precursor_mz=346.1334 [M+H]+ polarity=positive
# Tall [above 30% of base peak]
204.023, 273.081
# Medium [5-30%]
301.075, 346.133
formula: C16H19N5O2S
smiles: Cc1nc(-c2ncccn2)sc1C(=O)N1CCCC1C(=O)N(C)C
instrument: Bruker timsTOF Pro 2
collision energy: 20 eV
ccs: 180.7
